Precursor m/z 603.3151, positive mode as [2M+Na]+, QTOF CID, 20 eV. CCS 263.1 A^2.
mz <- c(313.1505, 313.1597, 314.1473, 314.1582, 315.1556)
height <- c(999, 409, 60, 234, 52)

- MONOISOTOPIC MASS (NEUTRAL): 290.1630
- Chemical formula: C16H22N2O3
